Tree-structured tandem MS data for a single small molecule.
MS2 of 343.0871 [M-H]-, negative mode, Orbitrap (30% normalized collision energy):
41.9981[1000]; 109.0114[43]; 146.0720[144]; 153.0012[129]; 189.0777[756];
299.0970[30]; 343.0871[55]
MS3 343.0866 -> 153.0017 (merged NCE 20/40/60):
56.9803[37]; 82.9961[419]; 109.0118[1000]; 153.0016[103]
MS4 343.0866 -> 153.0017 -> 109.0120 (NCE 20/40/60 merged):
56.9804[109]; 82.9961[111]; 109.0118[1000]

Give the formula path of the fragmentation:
C16H15N4O3S- -(C9H10N4O)-> C7H5O2S- -(CO2)-> C6H5S-
Q: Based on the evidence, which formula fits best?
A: C16H16N4O3S
Q: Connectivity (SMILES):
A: Cc1cc2ncc(C(=O)NC(CC(=O)O)c3cccs3)c(C)n2n1
